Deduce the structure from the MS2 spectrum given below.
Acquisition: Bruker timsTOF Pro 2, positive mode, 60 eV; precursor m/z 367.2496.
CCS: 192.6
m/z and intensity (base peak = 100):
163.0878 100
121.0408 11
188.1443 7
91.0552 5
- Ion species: [M+H]+
- Monoisotopic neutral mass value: 366.2420
- What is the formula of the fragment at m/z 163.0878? C9H11N2O+
- Diagnostic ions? 91.0552 = benzyl/tropylium
- Candidate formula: C22H30N4O
- RDBE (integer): 10
- Which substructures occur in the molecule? amide, primary amine, benzene ring, piperidine, pyrazole
- Translate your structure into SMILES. CC1CCc2n[nH]c(C(=O)N3CCC(C(CN)c4ccccc4)CC3)c2C1
